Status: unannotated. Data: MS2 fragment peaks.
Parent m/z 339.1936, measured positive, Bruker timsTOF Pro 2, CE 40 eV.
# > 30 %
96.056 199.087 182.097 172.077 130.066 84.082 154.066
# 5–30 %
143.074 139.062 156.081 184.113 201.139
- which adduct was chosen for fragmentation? [M+H]+
- Neutral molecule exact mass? 338.1855
- Ion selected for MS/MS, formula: C18H23N6O+
- Assign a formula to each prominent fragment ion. 199.087 C12H11N2O+, 182.097 C13H12N+, 96.056 C4H6N3+
- Formula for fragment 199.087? C12H11N2O+
- Single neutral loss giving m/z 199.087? C6H12N4
- Any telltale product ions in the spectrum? 130.066 = indolylmethyl (quinolinium), 84.082 = tetrahydropyridinium (piperidine type)
- Provide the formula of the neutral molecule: C18H22N6O
- Ring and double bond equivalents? 11
- Detected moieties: urea, benzene ring, indole, piperidine
- Putative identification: 4-(1H-indol-3-yl)-N-[(1-methyl-1H-1,2,4-triazol-3-yl)methyl]piperidine-1-carboxamide
- Tentative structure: Cn1cnc(CNC(=O)N2CCC(c3c[nH]c4ccccc34)CC2)n1
